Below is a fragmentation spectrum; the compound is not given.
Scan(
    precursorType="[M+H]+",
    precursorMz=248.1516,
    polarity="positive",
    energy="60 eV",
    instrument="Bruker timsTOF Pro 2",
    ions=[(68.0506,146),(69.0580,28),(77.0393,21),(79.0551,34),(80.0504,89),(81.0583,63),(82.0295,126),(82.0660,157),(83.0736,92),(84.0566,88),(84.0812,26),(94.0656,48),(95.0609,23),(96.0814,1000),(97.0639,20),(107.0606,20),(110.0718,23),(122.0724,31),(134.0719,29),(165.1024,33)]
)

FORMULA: C12H17N5O
SMILES: Cc1nc(C2CCCCN2Cc2ccon2)n[nH]1
NAME: 2-(5-methyl-1H-1,2,4-triazol-3-yl)-1-[(1,2-oxazol-3-yl)methyl]piperidine
